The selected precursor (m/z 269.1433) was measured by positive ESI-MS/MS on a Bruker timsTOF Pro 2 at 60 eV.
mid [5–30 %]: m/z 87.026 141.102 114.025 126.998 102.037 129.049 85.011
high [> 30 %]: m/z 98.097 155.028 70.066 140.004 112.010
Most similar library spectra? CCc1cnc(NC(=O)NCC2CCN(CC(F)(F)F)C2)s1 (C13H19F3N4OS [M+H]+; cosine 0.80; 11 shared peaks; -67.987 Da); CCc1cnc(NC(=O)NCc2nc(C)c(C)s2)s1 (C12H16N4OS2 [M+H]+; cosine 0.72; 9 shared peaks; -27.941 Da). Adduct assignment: [M+H]+. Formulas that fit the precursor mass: C12H20N4OS (+0.9 ppm), C7H15F3N8 (-4.3 ppm), C8H20N4O6 (-8.4 ppm); 16 CHNOPSFCl formulas within 10 ppm. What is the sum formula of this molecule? C12H20N4OS. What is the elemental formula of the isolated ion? C12H21N4OS+. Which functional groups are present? tertiary amine; urea; piperidine; thiazole. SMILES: CCc1cnc(NC(=O)NC2CCN(C)CC2)s1.
